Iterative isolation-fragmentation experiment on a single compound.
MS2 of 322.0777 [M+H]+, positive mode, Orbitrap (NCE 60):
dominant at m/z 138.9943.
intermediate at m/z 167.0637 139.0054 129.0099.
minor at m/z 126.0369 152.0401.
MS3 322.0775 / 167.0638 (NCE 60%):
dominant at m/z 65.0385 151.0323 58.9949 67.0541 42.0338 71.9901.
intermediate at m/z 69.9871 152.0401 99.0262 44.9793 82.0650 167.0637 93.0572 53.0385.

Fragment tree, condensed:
C15H17ClN3OS+, minus C7H6ClNO gives C8H11N2S+
Formula	C15H16ClN3OS
Smiles	C(=O)(c1ccc(Cl)cc1)N1CCCC(c2nnc(C)s2)C1
